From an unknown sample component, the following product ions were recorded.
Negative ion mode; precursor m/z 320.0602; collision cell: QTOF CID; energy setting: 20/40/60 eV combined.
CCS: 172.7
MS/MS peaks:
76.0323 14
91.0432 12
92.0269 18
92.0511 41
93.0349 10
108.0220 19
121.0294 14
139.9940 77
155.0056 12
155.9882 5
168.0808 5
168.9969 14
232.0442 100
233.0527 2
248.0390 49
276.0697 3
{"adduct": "[M-H]-", "neutral_mass": "321.0671", "precursor_ion": "C15H14NO5S-", "fragments": "248.0390 C12H10NO3S-, 232.0442 C12H10NO2S-, 139.9940 C6H4O2S-, 108.0220 C6H4O2-, 92.0511 C6H6N-", "formula": "C15H15NO5S", "groups": "carboxylic acid; aniline nitrogen; sulfonamide; benzene ring", "smiles": "CCOc1ccc(S(=O)(=O)Nc2ccccc2)cc1C(=O)O"}
